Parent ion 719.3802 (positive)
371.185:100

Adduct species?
[2M+Na]+
State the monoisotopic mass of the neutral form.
348.1950
Chemical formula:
C21H24N4O
Assign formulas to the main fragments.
371.185 C21H24N4NaO+
Instrument:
Bruker timsTOF Pro 2
CE:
40 eV
Collision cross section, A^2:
262.5
